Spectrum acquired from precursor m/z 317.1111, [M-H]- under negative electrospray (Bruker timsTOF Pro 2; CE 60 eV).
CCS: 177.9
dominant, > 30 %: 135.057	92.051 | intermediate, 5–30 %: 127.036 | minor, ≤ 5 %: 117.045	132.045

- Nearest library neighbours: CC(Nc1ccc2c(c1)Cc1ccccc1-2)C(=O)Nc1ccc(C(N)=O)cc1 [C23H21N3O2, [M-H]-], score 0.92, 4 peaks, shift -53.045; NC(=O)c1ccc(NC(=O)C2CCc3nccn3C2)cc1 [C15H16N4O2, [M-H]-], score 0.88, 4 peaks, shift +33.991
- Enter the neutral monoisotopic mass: 318.1180
- Which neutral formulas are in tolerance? C17H16F2N2O2 (+1.2 ppm), C15H21F2O3P (-4.0 ppm), C10H19N6O4P (-6.8 ppm), C10H21F2N2O5P (+8.7 ppm), C15H15F5N2 (+8.9 ppm); 55 CHNOPSFCl formulas within 10 ppm
- Which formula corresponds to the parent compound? C17H16F2N2O2
- Annotated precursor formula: C17H15F2N2O2-
- Fragment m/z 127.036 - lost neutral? C10H10N2O2
- SMILES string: NC(=O)c1cccc(NC(=O)CCCc2ccc(F)c(F)c2)c1
